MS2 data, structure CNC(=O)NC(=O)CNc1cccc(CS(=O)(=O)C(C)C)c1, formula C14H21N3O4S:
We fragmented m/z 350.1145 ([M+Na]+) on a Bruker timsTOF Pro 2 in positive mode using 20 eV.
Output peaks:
248.072[186] <C11H15NNaO2S+>
293.093[103] <C12H18N2NaO3S+>
319.073[999] <C13H16N2NaO4S+>
321.070[63]
350.116[547] <C14H21N3NaO4S+>
Ion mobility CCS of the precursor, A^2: 173.5
